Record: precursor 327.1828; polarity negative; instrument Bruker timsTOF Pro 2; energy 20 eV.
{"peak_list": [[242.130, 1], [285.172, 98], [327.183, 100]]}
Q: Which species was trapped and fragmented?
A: [M-H]-
Q: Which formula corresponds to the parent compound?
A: C18H24N4O2
Q: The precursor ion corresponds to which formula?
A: C18H23N4O2-
Q: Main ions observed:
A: 285.172 C16H21N4O-
Q: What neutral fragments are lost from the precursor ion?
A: C2H2O (ketene) to 285.172
Q: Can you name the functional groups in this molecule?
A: amide; benzene ring; pyrrolidine; imidazole
Q: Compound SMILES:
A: CC(=O)N1CCC(C)(C(=O)NCc2nc3cccc(C)c3n2C)C1
Q: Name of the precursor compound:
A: 1-acetyl-N-[(1,7-dimethyl-1H-1,3-benzodiazol-2-yl)methyl]-3-methylpyrrolidine-3-carboxamide
